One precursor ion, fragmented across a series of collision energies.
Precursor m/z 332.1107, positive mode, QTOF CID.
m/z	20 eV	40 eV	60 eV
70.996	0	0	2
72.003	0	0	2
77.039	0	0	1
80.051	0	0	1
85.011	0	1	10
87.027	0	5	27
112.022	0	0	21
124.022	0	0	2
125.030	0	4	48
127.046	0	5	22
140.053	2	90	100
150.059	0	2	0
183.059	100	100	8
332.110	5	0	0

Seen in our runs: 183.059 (C8H11N2OS+) tops the low-energy scan, 140.053 (C7H10NS+) tops the high-energy scan.
ADDUCT	[M+H]+
FRAGMENTS	183.059 C8H11N2OS+, 140.053 C7H10NS+, 127.046 C6H9NS+, 125.030 C6H7NS+, 112.022 C5H6NS+, 87.027 C4H7S+, 85.011 C4H5S+
FORMULA	C13H21N3O3S2
NAME	N-[2-(5-ethyl-1,3-thiazol-2-yl)ethyl]-3-methyl-1,1-dioxo-1lambda6-thiomorpholine-4-carboxamide
SMILES	CCc1cnc(CCNC(=O)N2CCS(=O)(=O)CC2C)s1
